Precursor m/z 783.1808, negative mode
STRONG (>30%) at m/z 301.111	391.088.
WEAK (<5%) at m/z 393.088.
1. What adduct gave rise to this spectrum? [2M-H]-
2. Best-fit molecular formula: C20H16N4O3S
3. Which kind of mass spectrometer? Bruker timsTOF Pro 2
4. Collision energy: 20 eV
5. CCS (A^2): 257.9
